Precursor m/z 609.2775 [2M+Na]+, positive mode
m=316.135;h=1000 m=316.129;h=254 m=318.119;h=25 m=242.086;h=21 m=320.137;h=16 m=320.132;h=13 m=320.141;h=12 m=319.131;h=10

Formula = C16H23NO2S
Precursor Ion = C32H46N2NaO4S2+
Fragments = 316.135 C16H23NNaO2S+
Instrument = Bruker timsTOF Pro 2
Collision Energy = 40 eV
Ccs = 254.6
